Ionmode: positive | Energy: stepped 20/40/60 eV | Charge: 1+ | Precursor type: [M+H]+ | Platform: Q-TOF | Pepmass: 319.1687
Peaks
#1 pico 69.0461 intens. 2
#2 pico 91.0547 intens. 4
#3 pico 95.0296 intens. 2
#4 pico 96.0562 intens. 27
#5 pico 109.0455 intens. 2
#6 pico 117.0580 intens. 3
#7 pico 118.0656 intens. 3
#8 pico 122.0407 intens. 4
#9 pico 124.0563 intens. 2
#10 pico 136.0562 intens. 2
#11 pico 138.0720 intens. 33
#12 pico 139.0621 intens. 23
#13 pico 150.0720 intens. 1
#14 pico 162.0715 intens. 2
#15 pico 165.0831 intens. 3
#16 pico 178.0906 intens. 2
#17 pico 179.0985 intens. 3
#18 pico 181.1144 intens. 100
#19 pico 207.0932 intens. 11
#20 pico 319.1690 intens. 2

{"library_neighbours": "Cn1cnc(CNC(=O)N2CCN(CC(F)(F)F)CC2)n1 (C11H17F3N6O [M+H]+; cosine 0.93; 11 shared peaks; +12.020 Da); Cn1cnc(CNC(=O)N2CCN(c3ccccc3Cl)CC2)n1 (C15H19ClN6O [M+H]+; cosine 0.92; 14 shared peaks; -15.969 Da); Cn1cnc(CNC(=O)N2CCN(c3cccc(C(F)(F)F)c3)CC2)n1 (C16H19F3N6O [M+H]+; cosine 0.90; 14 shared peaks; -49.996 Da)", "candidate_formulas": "C12H20F2N6O2 (-0.5 ppm), C15H19FN6O (+3.1 ppm), C15H22N6S (-3.9 ppm), C19H23FO3 (-5.3 ppm); 33 CHNOPSFCl formulas within 10 ppm", "formula": "C15H19FN6O", "fragments": "207.0932 C11H12FN2O+, 181.1144 C10H14FN2+, 165.0831 C9H10FN2+, 139.0621 C5H7N4O+, 138.0720 C8H9FN+, 122.0407 C7H5FN+, 118.0656 C8H8N+, 96.0562 C4H6N3+", "smiles": "Cn1cnc(CNC(=O)N2CCN(c3ccccc3F)CC2)n1", "name": "4-(2-fluorophenyl)-N-[(1-methyl-1H-1,2,4-triazol-3-yl)methyl]piperazine-1-carboxamide"}
